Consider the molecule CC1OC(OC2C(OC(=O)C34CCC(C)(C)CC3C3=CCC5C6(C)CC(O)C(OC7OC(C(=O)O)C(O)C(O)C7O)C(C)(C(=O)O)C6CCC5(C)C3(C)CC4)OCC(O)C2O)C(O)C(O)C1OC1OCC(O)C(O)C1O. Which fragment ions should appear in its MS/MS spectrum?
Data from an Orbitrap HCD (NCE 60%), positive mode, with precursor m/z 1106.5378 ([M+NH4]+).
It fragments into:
**> 30 %** 187.1485 111.0436 97.0281 [C5H5O2+] 85.0281 [C4H5O2+] 83.0489 73.0281 [C3H5O2+] 69.0333 [C4H5O+]
